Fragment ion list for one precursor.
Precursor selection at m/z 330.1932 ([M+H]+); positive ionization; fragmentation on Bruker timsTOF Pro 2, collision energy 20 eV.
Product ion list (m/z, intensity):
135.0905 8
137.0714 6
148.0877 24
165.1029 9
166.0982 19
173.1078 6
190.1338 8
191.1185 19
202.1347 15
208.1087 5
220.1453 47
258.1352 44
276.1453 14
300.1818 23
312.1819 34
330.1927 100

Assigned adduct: [M+H]+. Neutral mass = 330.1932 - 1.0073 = 329.1859 Da.
Even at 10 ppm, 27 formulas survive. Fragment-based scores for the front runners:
C14H24FN5O3 -1.2 ppm, 77%
C9H25ClFN9O +1.4 ppm, 80%
C17H23N5O2 +2.3 ppm, 97%
C15H28N3O3P -2.7 ppm, 90%
Going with C17H23N5O2 here - most fragments fit it, +2.3 ppm off, RDBE 9.
Key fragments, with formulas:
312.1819 C17H22N5O+, loss of water (H2O)
300.1818 C16H22N5O+, loss of formaldehyde (CH2O)
258.1352 C13H16N5O+, loss of C4H8O
220.1453 C12H18N3O+, loss of C5H6N2O
148.0877 C8H10N3+, loss of C9H14N2O2
Rough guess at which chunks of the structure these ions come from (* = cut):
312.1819 *CCC(NCc1nc(C2CC2)no1)C(*)c1ccnn1CC1CC1
300.1818 *CC(NCc1nc(C2CC2)no1)C(*)c1ccnn1CC1CC1
220.1453 *CNC1CCOC1c1ccnn1CC1CC1
Which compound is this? (2S,3S)-N-[(3-cyclopropyl-1,2,4-oxadiazol-5-yl)methyl]-2-[1-(cyclopropylmethyl)-1H-pyrazol-5-yl]oxolan-3-amine, C17H23N5O2, SMILES C1CC1c1noc(CNC2CCOC2c2ccnn2CC2CC2)n1.
Other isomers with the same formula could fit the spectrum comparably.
